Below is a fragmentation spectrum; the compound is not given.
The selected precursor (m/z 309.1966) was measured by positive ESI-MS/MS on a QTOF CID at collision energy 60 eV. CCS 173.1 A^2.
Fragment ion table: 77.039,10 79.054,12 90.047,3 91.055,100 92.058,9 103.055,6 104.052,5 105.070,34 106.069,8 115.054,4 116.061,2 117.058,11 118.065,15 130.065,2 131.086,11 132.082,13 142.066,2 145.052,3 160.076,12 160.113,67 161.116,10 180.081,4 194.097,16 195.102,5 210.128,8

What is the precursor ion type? [M+H]+. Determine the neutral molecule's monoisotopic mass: 308.1889. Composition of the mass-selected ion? C20H25N2O+. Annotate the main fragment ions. 194.097 C14H12N+; 160.113 C11H14N+; 118.065 C8H8N+; 105.070 C8H9+; 91.055 C7H7+. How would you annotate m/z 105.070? C8H9+. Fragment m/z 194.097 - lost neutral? C6H13NO. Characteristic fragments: 91.055 = benzyl/tropylium; 77.039 = phenyl. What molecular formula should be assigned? C20H24N2O. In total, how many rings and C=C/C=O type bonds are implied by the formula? 10. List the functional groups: amide, tertiary amine, benzene ring, pyrrolidine. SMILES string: C1CCN(C(C(=O)Nc2cc(C)cc(C)c2)c2ccccc2)C1. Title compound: N-(3,5-dimethylphenyl)-2-phenyl-2-(pyrrolidin-1-yl)acetamide.
